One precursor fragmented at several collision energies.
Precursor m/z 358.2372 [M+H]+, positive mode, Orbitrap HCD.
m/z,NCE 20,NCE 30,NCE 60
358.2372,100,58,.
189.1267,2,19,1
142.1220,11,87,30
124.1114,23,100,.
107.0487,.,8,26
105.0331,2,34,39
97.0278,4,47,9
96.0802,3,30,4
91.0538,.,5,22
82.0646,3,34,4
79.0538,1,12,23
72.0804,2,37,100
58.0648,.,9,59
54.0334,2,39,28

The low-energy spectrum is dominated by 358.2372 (C22H32NO3+), the high-energy spectrum by 72.0804 (C4H10N+).
Fragments	189.1267 C13H17O+; 142.1220 C8H16NO+; 124.1114 C8H14N+; 107.0487 C7H7O+; 105.0331 C7H5O+; 97.0278 C5H5O2+; 96.0802 C6H10N+; 91.0538 C7H7+
Formula	C22H31NO3
Class	Benzenoids / Benzene and substituted derivatives
Smiles	CCN(CC)CC#CCOC(=O)C(O)(c1ccccc1)C1CCCCC1
Name	oxybutynin
